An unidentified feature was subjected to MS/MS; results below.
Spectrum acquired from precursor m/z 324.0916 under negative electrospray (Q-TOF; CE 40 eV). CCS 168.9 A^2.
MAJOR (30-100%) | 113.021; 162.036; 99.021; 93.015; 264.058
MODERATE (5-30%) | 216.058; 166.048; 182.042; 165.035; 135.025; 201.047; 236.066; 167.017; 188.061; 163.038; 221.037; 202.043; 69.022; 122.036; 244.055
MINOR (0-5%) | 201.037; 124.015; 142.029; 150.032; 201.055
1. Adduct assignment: [M-H]-
2. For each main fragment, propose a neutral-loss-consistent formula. 182.042 C9H6F2NO-, 166.048 C9H6F2N-, 162.036 C9H5FNO-, 113.021 C6H3F2-, 93.015 C6H2F-
3. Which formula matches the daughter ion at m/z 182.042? C9H6F2NO-
4. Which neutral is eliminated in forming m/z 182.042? C4H6N4O2
5. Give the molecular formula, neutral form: C13H13F2N5O3
6. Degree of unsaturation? 9
7. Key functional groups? ester; amide; methoxy; benzene ring; aryl fluoride
8. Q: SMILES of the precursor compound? COC(=O)C(C)(NC(=O)Cn1cnnn1)c1cc(F)ccc1F
